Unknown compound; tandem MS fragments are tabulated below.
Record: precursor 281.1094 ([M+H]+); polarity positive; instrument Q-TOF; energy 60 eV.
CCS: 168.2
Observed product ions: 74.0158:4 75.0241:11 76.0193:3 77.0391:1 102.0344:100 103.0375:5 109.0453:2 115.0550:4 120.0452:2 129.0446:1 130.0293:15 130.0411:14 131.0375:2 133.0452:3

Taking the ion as [M+H]+, the neutral mass is 281.1094 - 1.0073 = 280.1021 Da.
Elemental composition C17H13FN2O (+3.3 ppm, RDBE 12), picked from 31 formulas within 10 ppm.
Reading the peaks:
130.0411 C9H6O+, loss of C8H8FN2
130.0293 C8H4NO+, loss of C9H10FN
Substructure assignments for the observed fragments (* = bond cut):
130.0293 *C(=O)c1ccc(C#N)cc1
In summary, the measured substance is N#Cc1ccc(C(=O)N2CCc3cccc(F)c3C2)cc1, of composition C17H13FN2O.
